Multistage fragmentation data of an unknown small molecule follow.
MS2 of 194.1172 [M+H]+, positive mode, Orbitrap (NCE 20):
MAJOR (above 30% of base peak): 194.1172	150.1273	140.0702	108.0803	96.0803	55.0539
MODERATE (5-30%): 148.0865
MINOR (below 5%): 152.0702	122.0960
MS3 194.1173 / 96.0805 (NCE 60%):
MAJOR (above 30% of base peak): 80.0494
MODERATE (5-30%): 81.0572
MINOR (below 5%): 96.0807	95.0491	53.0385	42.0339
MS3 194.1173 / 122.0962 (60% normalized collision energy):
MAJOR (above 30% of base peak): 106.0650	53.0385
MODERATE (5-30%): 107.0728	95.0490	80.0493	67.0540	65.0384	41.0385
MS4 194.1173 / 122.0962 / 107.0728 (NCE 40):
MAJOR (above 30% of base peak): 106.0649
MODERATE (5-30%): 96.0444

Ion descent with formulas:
C11H16NO2+, minus C5H6O2 gives C6H10N+
C11H16NO2+, minus C3H4O2 gives C8H12N+, minus CH3 gives C7H9N+
1. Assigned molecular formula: C11H15NO2
2. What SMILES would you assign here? Cc1cc(C(=O)O)c(C)n1CC1CC1
